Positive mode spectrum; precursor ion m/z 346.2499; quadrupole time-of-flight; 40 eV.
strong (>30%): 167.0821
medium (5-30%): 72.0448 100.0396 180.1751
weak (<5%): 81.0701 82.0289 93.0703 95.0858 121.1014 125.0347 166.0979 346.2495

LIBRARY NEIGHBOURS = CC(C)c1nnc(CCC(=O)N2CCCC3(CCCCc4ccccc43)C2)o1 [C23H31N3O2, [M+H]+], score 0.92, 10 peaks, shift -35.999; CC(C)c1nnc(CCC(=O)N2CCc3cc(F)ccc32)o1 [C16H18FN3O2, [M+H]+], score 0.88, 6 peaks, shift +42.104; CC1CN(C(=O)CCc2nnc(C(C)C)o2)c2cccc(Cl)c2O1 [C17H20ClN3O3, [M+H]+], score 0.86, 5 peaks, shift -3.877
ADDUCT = [M+H]+
NEUTRAL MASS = 345.2416
FORMULA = C20H31N3O2
FRAGMENTS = 180.1751 C12H22N+; 167.0821 C8H11N2O2+; 121.1014 C9H13+; 95.0858 C7H11+; 82.0289 C4H4NO+; 72.0448 C3H6NO+
SMILES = CC(C)c1nnc(CCC(=O)N2CCCC2CC2CC3CCC2C3)o1
